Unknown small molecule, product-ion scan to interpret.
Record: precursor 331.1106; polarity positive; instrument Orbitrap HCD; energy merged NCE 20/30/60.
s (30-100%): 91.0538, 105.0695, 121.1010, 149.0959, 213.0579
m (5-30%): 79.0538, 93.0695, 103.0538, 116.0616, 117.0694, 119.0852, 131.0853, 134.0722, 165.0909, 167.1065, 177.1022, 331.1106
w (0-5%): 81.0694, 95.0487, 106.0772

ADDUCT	[M+H]+
NEUTRAL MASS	330.1038
PRECURSOR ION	C17H19N2O3S+
FRAGMENTS	213.0579 C10H13O3S+; 149.0959 C10H13O+; 131.0853 C10H11+; 121.1010 C9H13+; 119.0852 C9H11+; 116.0616 C9H8+; 105.0695 C8H9+; 103.0538 C8H7+
FORMULA	C17H18N2O3S
RDBE	10
GROUPS	methoxy; benzene ring; imidazole
SMILES	COc1c(C)cc(S(=O)(=O)n2cnc3ccccc32)c(C)c1C
